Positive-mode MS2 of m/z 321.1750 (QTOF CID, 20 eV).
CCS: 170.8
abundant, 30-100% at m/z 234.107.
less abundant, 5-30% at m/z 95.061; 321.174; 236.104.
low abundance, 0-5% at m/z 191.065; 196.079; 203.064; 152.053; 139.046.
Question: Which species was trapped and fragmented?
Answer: [M+H]+
Question: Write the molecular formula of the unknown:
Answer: C16H24N4OS
Question: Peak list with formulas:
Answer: 234.107 C12H16N3S+, 196.079 C10H14NOS+, 191.065 C10H11N2S+, 95.061 C5H7N2+
Question: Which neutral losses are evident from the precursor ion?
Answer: C4H9NO (morpholine) to 234.107
Question: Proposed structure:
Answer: CN(Cc1nccn1C)CC(c1cccs1)N1CCOCC1
